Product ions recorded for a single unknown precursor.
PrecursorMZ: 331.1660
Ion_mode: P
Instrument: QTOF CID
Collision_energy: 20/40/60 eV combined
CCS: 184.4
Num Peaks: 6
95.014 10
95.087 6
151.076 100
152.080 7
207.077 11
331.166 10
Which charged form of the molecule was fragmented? [M+H]+
MS2 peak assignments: 207.077 C10H11N2O3+; 151.076 C9H11O2+; 95.087 C7H11+; 95.014 C5H3O2+
Deduce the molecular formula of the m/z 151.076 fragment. C9H11O2+
Neutral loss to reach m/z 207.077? C8H12O
Suggest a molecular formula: C18H22N2O4
Compute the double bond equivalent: 9
Functional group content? amide; piperazine; furan
What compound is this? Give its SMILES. CCc1cc(C(=O)N2CCN(C(=O)c3ccco3)CC2)oc1CC
